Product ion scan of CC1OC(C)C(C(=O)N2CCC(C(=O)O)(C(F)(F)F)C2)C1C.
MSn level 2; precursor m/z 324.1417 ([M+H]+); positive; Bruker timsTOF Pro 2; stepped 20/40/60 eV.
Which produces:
strong (>30%): 97.065 [C6H9O+] 146.042 184.059 [C6H9F3NO2+] 210.038 [C7H7F3NO3+] 280.116 [C12H17F3NO3+] 306.132 [C14H19F3NO3+] 324.142 [C14H21F3NO4+]
medium (5-30%): 95.086 [C7H11+]
Ion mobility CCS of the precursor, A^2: 166.7
